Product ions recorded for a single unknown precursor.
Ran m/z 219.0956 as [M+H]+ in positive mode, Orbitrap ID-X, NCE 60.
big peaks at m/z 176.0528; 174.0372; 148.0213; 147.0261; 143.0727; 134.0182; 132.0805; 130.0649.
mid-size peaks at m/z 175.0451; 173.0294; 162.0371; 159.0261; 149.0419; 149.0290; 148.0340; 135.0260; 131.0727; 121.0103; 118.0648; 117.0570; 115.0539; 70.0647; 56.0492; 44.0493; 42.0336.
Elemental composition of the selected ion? C12H15N2S+
Can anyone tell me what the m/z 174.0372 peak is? C10H8NS+
Mass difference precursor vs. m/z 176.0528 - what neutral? C2H5N
Composition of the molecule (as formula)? C12H14N2S
Can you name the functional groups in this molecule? secondary amine, aniline nitrogen, benzene ring, piperazine, thiophene
Identify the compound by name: 1-(Benzo[b]thiophen-4-yl)piperazine
Assigned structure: C1CN(c2cccc3sccc23)CCN1
